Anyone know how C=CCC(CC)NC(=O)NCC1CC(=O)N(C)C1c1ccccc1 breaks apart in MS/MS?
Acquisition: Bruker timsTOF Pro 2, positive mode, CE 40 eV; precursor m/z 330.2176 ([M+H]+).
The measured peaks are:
# Mid (5-30%)
117.0702 [C9H9+], 119.0859 [C9H11+], 129.0704 [C10H9+], 146.0965 [C10H12N+], 157.0653 [C11H9O+], 174.0920 [C11H12NO+], 188.1071 [C12H14NO+], 205.1345 [C12H17N2O+]
# High (30-100%)
91.0545 [C7H7+], 131.0858 [C10H11+], 176.1073 [C11H14NO+], 231.1129 [C13H15N2O2+]
